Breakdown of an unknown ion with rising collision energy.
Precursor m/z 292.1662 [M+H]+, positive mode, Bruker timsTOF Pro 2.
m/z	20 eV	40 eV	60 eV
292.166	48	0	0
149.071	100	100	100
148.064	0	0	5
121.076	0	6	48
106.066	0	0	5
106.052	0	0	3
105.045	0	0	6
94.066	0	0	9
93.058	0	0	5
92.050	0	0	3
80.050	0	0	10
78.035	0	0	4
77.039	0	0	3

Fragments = 149.071 C8H9N2O+; 121.076 C7H9N2+
Formula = C15H21N3O3
Smiles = Cc1ccc(NC(=O)N2CCOC3(CCOC3)C2)c(C)n1
